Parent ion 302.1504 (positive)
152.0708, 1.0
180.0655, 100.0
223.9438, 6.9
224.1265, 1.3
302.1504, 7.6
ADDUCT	[M+H]+
FORMULA	C16H19N3O3
FRAGMENTS	180.0655 C9H10NO3+
SMILES	COc1cn(CC(=O)NCCc2ccccn2)c(C)cc1=O
INSTRUMENT	Orbitrap ID-X
COLLISION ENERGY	NCE 15
